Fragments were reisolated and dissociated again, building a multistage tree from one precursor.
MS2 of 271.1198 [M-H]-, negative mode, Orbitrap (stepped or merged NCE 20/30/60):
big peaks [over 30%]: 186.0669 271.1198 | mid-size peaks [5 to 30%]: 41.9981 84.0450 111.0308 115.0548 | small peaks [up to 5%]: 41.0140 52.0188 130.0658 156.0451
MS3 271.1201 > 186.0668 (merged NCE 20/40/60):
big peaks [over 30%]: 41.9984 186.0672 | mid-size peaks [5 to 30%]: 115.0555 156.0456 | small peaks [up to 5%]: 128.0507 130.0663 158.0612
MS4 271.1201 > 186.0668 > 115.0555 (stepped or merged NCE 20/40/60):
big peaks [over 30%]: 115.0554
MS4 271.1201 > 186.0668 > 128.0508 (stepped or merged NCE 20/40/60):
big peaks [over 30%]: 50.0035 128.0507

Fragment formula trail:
C14H15N4O2- -(C4H7NO)-> C10H8N3O- -(CH2N2O)-> C9H6N-
Formula	C14H16N4O2
Smiles	O=C(NC(Cc1ccccc1)c1n[nH]c(=O)[nH]1)C1CC1
